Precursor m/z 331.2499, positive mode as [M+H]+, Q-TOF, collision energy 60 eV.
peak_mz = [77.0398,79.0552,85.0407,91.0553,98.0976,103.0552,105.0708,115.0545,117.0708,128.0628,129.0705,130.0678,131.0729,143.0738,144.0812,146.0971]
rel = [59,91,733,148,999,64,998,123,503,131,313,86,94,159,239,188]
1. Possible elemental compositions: C19H30N4O (+2.0 ppm), C9H28F2N10O (+3.2 ppm), C19H38S2 (+3.4 ppm), C18H34O5 (+6.1 ppm), C12H27FN10 (+6.7 ppm); 10 CHNOPSFCl formulas within 10 ppm
2. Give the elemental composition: C19H30N4O
3. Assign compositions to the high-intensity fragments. 129.0705 C10H9+; 117.0708 C9H9+; 105.0708 C8H9+; 98.0976 C6H12N+; 85.0407 C3H5N2O+
4. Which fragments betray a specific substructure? 91.0553 = benzyl/tropylium
5. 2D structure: CN(C)CC1CCN(C(=O)NCC2Cc3ccccc3CN2)CC1
